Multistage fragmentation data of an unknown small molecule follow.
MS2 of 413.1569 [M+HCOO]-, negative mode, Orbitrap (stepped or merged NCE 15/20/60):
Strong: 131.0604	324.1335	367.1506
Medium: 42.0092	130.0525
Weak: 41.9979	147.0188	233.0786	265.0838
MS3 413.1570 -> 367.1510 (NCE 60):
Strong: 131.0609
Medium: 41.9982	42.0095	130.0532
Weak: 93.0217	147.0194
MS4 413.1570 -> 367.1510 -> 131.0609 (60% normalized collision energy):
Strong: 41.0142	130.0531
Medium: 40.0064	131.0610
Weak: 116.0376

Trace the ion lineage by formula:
C19H21N6O5- -(CH2O2)-> C18H19N6O3- -(C10H12N4O3)-> C8H7N2-
1. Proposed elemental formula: C18H20N6O3
2. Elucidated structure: COCCOc1cc(C(=O)NCc2nnnn2-c2ccc(C)cc2)ccn1
